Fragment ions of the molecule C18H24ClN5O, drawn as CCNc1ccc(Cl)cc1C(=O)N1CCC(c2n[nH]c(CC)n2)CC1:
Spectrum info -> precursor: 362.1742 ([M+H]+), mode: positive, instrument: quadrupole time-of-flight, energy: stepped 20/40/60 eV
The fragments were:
- weak [up to 5%]: 128.050, 129.057, 147.068, 164.119, 179.130, 207.124
- medium [5 to 30%]: 140.027, 362.174
- strong [over 30%]: 164.026, 181.145, 182.037
Collision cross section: 182.9
